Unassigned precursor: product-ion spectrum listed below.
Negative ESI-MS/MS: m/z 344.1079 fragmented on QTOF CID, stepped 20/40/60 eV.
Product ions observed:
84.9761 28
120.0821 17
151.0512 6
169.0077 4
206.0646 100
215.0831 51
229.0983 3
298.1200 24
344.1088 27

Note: [M-H]- assumed; M = 344.1079 + 1.0073 = 345.1152 Da.
Mass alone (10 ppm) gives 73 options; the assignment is C17H19N3O3S, error +1.3 ppm, RDBE 10.
Breaking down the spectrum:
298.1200 C16H16N3O3-, loss of CH2S
229.0983 C13H13N2O2-, loss of C4H5NOS
215.0831 C12H11N2O2-, loss of C5H7NOS
206.0646 C11H12NOS-, loss of C6H6N2O2
169.0077 C6H5N2O2S-, loss of C11H13NO
151.0512 C7H7N2O2-, loss of C10H11NOS
120.0821 C8H10N-, loss of C9H8N2O3S
84.9761 C3HOS-, loss of C14H17N3O2
This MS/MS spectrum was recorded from n1oc(C(=O)N2CSCC2C(=O)Nc2cccc(C)c2C)cc1C, which has the formula C17H19N3O3S.
